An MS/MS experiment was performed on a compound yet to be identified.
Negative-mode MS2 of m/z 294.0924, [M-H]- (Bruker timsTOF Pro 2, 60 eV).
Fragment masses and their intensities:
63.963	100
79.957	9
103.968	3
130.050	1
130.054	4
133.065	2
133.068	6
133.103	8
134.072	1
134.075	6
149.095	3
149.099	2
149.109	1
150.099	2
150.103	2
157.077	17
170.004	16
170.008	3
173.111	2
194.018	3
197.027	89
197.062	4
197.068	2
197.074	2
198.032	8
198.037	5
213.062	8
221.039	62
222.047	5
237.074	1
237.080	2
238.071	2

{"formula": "C13H17N3O3S", "rdbe": "7", "groups": "aniline nitrogen, sulfonamide, benzene ring", "smiles": "CCc1ccc(S(=O)(=O)Nc2nonc2C)cc1CC"}
